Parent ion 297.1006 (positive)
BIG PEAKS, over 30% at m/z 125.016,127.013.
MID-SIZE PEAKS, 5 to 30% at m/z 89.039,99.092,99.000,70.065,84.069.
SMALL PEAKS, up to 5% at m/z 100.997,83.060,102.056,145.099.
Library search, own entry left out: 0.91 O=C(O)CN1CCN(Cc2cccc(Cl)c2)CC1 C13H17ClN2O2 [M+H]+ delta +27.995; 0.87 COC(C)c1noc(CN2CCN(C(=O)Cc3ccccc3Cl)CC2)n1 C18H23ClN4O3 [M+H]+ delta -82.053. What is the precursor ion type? [M+H]+. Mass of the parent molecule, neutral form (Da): 296.0928. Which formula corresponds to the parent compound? C14H17ClN2O3. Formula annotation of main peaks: 125.016 C7H6Cl+, 99.092 C5H11N2+, 89.039 C7H5+, 84.069 C4H8N2+, 70.065 C4H8N+. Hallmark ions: 125.016 = chlorobenzyl. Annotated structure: O=C(O)CN1CCN(C(=O)Cc2ccccc2Cl)CC1. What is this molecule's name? 2-{4-[2-(2-chlorophenyl)acetyl]piperazin-1-yl}acetic acid. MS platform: Bruker timsTOF Pro 2. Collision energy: 60 eV. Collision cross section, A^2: 168.3.
